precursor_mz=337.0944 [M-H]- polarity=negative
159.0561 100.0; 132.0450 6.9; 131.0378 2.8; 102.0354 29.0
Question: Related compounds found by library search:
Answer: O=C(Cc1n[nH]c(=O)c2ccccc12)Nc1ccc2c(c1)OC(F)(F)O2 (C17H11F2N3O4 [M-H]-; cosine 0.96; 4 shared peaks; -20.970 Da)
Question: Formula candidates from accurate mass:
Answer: C17H14N4O4 (+0.5 ppm), C11H20Cl2N6O2 (-2.4 ppm), C11H15N8O3P (+3.6 ppm), C9H18F4N4O3S (-5.6 ppm), C15H13F3N4O2 (+7.7 ppm); 84 CHNOPSFCl formulas within 10 ppm
Question: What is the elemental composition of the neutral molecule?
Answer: C17H14N4O4
Question: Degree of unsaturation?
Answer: 13
Question: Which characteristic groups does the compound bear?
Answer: amide; nitro; benzene ring
Question: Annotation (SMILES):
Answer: Cc1c(NC(=O)Cc2n[nH]c(=O)c3ccccc23)cccc1[N+](=O)[O-]
Question: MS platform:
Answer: Bruker timsTOF Pro 2
Question: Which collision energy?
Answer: 40 eV
Question: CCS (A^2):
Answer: 178.3
